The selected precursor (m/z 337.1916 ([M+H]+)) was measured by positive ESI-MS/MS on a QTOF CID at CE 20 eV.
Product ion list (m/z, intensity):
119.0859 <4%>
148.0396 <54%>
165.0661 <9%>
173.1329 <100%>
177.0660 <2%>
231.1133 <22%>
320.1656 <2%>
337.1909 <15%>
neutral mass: 336.1838
precursor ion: C21H25N2O2+
fragments: 231.1133 C13H15N2O2+, 173.1329 C13H17+, 165.0661 C8H9N2O2+, 148.0396 C8H6NO2+, 119.0859 C9H11+
formula: C21H24N2O2
smiles: Cc1cccc(C2CCCCN2C(=O)c2cccc(C(N)=O)c2)c1C
